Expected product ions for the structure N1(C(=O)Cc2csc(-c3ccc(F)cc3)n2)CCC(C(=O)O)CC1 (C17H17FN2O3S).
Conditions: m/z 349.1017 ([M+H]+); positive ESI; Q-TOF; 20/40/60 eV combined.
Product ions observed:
(349.102, 100), (220.023, 3), (194.026, 3), (192.028, 60)
(130.087, 24), (122.041, 8), (112.077, 24), (94.066, 3)
(84.081, 13), (70.995, 12)
CCS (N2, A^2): 182.9
